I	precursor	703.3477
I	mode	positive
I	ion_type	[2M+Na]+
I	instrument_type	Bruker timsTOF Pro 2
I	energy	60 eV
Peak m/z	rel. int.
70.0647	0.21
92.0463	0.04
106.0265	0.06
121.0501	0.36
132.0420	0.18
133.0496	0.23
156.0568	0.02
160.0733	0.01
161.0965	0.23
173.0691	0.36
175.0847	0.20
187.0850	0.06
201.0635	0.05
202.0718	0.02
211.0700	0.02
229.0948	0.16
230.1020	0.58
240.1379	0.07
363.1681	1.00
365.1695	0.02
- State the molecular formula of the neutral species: C20H24N2O3
- Precursor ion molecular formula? C40H48N4NaO6+
- Peak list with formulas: 363.1681 C20H24N2NaO3+; 173.0691 C8H10N2NaO+; 161.0965 C11H13O+
- Inferred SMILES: Cc1cc(C2CCCN2C(=O)C(C)Oc2ccc3c(c2)CCC3)no1
